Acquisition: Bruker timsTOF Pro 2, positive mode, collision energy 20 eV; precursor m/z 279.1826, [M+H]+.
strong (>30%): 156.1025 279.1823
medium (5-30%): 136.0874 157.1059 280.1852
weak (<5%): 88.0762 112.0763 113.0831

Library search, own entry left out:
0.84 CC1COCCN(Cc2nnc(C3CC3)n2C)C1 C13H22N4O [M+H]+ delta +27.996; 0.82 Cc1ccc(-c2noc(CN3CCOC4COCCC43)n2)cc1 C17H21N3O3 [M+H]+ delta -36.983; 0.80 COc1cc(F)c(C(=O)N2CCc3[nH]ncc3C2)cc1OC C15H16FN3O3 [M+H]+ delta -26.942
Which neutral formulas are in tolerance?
C12H27N2O3P (-2.2 ppm), C14H22N4O2 (+3.8 ppm), C9H23ClN8 (+6.8 ppm); 9 CHNOPSFCl formulas within 10 ppm
Candidate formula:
C14H22N4O2
Give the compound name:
6-[(5-cyclopropyl-4-methyl-4H-1,2,4-triazol-3-yl)methyl]-2,9-dioxa-6-azaspiro[4.5]decane
Structure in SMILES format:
Cn1c(CN2CCOCC23CCOC3)nnc1C1CC1
